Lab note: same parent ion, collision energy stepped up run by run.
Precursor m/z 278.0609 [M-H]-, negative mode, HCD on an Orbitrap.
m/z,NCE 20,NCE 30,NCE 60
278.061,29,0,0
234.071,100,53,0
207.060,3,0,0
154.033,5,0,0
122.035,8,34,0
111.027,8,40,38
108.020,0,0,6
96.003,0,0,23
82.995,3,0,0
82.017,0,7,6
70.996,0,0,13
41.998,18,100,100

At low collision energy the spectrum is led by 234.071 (C11H12N3OS-); at high energy, 41.998 (CNO-) takes over.
{"fragments": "234.071 C11H12N3OS-, 122.035 C5H4N3O-, 111.027 C6H7S-, 96.003 C5H4S-, 41.998 CNO-", "formula": "C12H13N3O3S", "smiles": "Cc1cc(C(=O)Nc2cnn(CC(=O)O)c2)sc1C"}
